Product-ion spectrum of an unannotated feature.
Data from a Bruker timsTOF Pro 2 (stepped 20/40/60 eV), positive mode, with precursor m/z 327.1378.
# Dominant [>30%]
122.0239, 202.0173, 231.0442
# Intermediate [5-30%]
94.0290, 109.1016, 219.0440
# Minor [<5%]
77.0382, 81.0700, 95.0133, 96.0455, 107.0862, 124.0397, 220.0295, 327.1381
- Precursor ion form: [M+H]+
- Which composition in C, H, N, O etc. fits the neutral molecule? C15H22N2O4S
- Which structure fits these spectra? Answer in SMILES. CS(=O)(=O)NCc1ccc(C(=O)NCC2(C3CC3)CCC2)o1
